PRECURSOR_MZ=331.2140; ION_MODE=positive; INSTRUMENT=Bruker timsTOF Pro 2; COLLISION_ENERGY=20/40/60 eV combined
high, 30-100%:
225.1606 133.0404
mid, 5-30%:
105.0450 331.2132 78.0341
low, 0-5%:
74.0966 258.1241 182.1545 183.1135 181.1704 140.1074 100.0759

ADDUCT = [M+H]+
FORMULA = C18H26N4O2
GROUPS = amide; nitrile; piperidine
SMILES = CC(C)N(C)C(=O)CC1CCN(C(=O)c2cc(C#N)cn2C)CC1
